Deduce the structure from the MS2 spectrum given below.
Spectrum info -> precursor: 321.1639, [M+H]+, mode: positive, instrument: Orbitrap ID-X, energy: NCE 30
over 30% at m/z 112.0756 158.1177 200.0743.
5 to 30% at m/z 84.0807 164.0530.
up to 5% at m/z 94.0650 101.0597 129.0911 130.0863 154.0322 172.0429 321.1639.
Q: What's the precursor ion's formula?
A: C17H25N2O2S+
Q: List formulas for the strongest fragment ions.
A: 200.0743 C9H14NO2S+, 164.0530 C9H10NS+, 158.1177 C8H16NO2+, 112.0756 C6H10NO+, 84.0807 C5H10N+
Q: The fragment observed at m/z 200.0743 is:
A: C9H14NO2S+
Q: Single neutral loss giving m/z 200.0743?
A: C8H11N
Q: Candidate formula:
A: C17H24N2O2S
Q: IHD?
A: 7
Q: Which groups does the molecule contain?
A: ester; aniline nitrogen; benzene ring; piperidine
Q: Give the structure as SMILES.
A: CCOC(=O)C1CCCN(C(=S)Nc2cc(C)cc(C)c2)C1
